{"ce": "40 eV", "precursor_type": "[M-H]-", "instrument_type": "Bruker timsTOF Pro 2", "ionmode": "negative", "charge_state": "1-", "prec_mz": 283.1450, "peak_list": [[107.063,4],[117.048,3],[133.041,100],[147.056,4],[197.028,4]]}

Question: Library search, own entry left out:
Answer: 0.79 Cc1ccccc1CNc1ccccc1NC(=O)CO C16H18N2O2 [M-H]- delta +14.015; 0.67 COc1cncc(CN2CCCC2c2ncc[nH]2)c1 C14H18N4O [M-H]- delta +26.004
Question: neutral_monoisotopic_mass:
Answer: 284.1525
Question: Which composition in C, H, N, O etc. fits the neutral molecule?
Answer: C17H20N2O2
Question: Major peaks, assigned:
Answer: 147.056 C8H7N2O-, 133.041 C7H5N2O-, 117.048 C7H5N2-, 107.063 C6H7N2-
Question: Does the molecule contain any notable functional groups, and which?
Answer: amide, methoxy, aniline nitrogen, benzene ring
Question: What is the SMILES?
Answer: COCC(=O)Nc1ccccc1NCc1ccccc1C
